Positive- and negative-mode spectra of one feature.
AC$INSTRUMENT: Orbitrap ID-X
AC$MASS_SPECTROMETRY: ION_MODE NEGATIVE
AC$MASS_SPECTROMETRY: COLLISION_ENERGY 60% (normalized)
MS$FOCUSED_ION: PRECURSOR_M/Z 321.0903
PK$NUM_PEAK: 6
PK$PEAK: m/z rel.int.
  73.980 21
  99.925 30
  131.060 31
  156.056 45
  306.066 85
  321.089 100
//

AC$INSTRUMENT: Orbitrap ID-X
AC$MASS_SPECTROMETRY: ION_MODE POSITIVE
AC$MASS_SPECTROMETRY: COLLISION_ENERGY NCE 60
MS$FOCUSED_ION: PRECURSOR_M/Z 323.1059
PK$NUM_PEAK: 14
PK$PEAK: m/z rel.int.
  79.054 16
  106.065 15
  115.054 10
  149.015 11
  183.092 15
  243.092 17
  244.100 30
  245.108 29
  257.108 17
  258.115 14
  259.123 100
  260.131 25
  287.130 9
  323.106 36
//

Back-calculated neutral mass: 322.0976 from 321.0903 as [M-H]-, 322.0986 from 323.1059 as [M+H]+.
Formula	C18H15ClN4
Fragments	from the [M-H]- precursor, 306.066 C17H11ClN4-, 131.060 C8H7N2-
Name	7-chloro-8,10-dimethyl-3-phenyl-5,10-dihydropyridazino[3,4-b]quinoxaline
Smiles	Cc1cc2c(cc1Cl)Nc1cc(-c3ccccc3)nnc1N2C
